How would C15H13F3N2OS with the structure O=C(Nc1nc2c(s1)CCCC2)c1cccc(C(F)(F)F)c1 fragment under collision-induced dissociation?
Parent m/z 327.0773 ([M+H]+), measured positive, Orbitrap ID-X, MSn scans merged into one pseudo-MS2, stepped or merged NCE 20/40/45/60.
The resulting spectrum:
peak,peak_mz,rel_int,ion
1,327.0766,100,C15H14F3N2OS+
2,309.0666,28,C15H12F3N2S+
3,173.0317,11,
4,173.0207,75,C8H4F3O+
5,163.0362,3,
6,156.0474,4,
7,145.0257,64,C7H4F3+
8,125.0196,6,C7H3F2+
9,123.0351,11,
10,113.0396,8,
11,95.0489,4,
12,95.0291,2,
13,79.0539,7,C6H7+
14,77.0384,2,C6H5+
15,75.0228,9,C6H3+
16,75.0040,3,
17,71.9900,3,
